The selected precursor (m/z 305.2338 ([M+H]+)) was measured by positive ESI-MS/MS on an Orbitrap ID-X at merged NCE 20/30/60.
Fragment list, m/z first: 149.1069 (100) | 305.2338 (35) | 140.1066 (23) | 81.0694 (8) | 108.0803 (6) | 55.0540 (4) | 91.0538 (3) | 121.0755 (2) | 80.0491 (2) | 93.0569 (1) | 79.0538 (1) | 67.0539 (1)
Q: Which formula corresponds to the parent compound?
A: C17H28N4O
Q: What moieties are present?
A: amide; tertiary amine; piperidine; imidazole
Q: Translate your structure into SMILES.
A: Cc1nc(CNC(=O)C2CCN(C)C(C)C2)c2n1CCCC2
